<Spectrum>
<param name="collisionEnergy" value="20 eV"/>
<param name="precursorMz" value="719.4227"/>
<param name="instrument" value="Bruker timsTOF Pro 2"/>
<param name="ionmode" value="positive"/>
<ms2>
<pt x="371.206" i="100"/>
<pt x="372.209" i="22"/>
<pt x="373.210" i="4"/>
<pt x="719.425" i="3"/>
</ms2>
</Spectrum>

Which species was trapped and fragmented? [2M+Na]+
Composition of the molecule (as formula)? C18H28N4O3
Formula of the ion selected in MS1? C36H56N8NaO6+
Top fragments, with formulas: 371.206 C18H28N4NaO3+
